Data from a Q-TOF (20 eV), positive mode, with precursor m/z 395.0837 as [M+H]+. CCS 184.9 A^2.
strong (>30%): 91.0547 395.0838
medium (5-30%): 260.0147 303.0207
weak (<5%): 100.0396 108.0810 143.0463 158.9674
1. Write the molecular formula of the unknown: C18H19ClN2O4S
2. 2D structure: c1ccc(S(=O)(=O)N2CCOC(C(=O)NCc3ccccc3)C2)c(Cl)c1
3. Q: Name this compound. N-benzyl-4-(2-chlorobenzenesulfonyl)morpholine-2-carboxamide
